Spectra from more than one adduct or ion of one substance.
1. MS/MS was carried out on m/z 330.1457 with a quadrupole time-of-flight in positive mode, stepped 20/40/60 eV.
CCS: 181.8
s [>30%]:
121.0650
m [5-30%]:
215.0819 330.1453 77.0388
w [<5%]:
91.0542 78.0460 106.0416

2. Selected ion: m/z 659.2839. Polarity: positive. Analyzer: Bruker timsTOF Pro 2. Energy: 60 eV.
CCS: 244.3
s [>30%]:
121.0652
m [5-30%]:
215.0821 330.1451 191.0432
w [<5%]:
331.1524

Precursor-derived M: 329.1384 from 330.1457 as [M+H]+; 329.1383 from 659.2839 as [2M+H]+.
Which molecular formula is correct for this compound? C17H19N3O4
Determine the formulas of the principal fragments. from the [M+H]+ precursor, 215.0819 C12H11N2O2+, 121.0650 C8H9O+, 91.0542 C7H7+, 78.0460 C6H6+, 77.0388 C6H5+
What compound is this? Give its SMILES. COc1ccc(Cn2cc(C(=O)N3CCC(C(=O)O)C3)cn2)cc1
Name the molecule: 1-{1-[(4-methoxyphenyl)methyl]-1H-pyrazole-4-carbonyl}pyrrolidine-3-carboxylic acid
